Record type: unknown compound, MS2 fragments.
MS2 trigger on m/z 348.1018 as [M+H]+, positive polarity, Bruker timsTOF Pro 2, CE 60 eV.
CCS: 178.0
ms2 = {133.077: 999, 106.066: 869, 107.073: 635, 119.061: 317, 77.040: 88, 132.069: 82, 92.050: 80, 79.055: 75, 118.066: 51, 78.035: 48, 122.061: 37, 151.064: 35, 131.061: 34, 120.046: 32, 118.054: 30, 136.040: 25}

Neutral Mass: 347.0940
Formula: C16H17N3O4S
Rdbe: 10
Smiles: COC(=O)c1cc(S(=O)(=O)N2CCc3ccncc3C2)cnc1C
Name: methyl 2-methyl-5-(1,2,3,4-tetrahydro-2,7-naphthyridine-2-sulfonyl)pyridine-3-carboxylate
